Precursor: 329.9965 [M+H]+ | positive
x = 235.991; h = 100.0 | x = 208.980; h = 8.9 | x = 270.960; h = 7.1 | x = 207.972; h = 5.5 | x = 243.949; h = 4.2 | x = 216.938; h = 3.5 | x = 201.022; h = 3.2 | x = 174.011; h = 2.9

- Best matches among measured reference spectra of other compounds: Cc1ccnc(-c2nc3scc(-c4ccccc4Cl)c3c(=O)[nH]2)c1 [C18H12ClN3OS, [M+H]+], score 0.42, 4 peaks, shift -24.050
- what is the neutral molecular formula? C13H10Cl3N3O
- Write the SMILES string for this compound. CNC(=O)c1ccc(-c2cc(Cl)cc(Cl)c2Cl)c(N)n1
- MS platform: Orbitrap ID-X
- Which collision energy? NCE 60
